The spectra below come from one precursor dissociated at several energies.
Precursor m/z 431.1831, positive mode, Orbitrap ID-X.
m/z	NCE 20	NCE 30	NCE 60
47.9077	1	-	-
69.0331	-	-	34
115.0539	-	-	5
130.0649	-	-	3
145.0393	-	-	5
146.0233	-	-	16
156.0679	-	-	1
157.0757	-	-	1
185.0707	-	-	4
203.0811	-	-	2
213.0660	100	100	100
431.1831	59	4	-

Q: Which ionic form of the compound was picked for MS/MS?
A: [M+H]+
Q: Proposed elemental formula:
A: C23H22N6O3
Q: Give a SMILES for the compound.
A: O=C(c1ccc(-c2noc(C3CC3)n2)cc1)N1CCCN(c2nc3ncccc3o2)CC1
Q: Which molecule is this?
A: 1-[4-(5-CYCLOPROPYL-1,2,4-OXADIAZOL-3-YL)BENZOYL]-4-{[1,3]OXAZOLO[4,5-B]PYRIDIN-2-YL}-1,4-DIAZEPANE
